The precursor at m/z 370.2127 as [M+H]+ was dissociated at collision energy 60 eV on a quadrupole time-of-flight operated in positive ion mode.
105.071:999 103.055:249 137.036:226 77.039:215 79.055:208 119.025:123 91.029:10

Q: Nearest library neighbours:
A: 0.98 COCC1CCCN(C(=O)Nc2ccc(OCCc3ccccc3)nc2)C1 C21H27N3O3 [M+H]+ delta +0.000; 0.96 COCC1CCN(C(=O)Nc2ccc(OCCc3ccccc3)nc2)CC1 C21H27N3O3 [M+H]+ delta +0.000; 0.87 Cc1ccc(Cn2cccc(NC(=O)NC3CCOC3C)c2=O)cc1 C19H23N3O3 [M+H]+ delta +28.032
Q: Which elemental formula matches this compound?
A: C21H27N3O3
Q: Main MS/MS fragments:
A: 137.036 C6H5N2O2+; 119.025 C6H3N2O+; 105.071 C8H9+; 103.055 C8H7+; 79.055 C6H7+; 77.039 C6H5+
Q: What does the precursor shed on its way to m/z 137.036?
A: C15H23NO
Q: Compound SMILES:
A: N1(C(=O)Nc2ccc(OCCc3ccccc3)nc2)CCC(C(C)O)CC1
